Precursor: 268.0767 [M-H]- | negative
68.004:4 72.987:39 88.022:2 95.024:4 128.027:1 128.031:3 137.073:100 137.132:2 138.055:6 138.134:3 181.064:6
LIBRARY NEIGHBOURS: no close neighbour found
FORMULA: C11H15N3O3S
RDBE: 6
SMILES: CCc1nnc(NC(=O)C2CCC(C(=O)O)C2)s1
NAME: rac-(1R,3S)-3-[(5-ethyl-1,3,4-thiadiazol-2-yl)carbamoyl]cyclopentane-1-carboxylic acid
INSTRUMENT: Bruker timsTOF Pro 2
COLLISION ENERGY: 60 eV
CCS: 162.2
